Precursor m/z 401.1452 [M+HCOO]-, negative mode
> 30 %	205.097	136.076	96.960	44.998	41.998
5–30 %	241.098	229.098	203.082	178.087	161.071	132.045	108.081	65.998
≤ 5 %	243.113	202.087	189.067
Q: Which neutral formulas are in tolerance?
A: C11H25N4O7P (+2.6 ppm), C16H22F2N4OS (-3.5 ppm), C18H20N4O4 (-4.1 ppm); 39 CHNOPSFCl formulas within 5 ppm
Q: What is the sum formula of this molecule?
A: C18H20N4O4
Q: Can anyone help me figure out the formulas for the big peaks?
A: 205.097 C11H13N2O2-; 136.076 C8H10NO-; 41.998 CNO-
Q: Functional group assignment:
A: amide, pyridine, pyrrolidine
Q: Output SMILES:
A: CC(C)c1cc(C(=O)N2CC3CC2C3c2ocnc2C(N)=O)cc(=O)[nH]1
Q: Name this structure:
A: 5-{2-[2-hydroxy-6-(propan-2-yl)pyridine-4-carbonyl]-2-azabicyclo[2.1.1]hexan-5-yl}-1,3-oxazole-4-carboxamide
Q: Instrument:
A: Orbitrap ID-X
Q: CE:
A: NCE 60%
